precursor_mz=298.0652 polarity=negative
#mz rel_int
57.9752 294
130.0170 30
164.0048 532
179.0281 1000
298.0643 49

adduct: [M-H]-
neutral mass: 299.0728
formula: C15H13N3O2S
fragments: 179.0281 C8H7N2OS-; 164.0048 C7H4N2OS-
name: Frentizole
smiles: COc1ccc2nc(NC(=O)Nc3ccccc3)sc2c1
instrument: Orbitrap ID-X
collision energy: merged NCE 15/20/60
